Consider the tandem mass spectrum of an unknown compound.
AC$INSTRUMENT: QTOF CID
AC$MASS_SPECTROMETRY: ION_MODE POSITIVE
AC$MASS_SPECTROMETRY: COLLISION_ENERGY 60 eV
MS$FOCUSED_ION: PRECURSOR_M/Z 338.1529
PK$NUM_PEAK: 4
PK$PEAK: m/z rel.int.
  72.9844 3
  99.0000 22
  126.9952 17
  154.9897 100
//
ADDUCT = [M+H]+
FORMULA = C18H24ClNO3
GROUPS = amide; benzene ring; piperidine; aryl chloride
SMILES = CCOC1CCN(C(=O)c2ccc(OC3CCC3)cc2Cl)CC1
